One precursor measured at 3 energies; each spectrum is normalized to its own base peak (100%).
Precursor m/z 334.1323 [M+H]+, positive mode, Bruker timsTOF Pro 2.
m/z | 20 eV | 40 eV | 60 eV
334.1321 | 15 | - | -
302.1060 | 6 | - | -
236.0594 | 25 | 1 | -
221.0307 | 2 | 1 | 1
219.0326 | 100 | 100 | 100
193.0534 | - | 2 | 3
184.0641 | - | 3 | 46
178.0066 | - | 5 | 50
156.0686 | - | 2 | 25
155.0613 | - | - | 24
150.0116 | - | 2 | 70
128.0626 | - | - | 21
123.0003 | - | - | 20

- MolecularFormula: C17H20ClN3O2
- Enter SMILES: COCC(NC(=O)c1cn(C)nc1-c1ccccc1Cl)C1CC1
